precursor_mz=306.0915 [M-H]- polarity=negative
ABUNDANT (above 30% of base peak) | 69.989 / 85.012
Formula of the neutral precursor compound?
C14H17N3O3S
Structure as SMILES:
CCc1nnsc1C(=O)NCc1cccc(OC)c1OC
Instrument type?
Bruker timsTOF Pro 2
Which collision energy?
stepped 20/40/60 eV
Collision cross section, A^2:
173.5
